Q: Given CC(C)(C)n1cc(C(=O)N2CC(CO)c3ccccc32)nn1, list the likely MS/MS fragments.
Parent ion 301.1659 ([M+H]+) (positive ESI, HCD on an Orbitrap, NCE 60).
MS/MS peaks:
57.0696 37 C4H9+
118.0649 41 C8H8N+
130.0650 65 C9H8N+
131.0729 37 C9H9N+
132.0807 63 C9H10N+
144.0807 100 C10H10N+
145.0760 50
154.0651 38
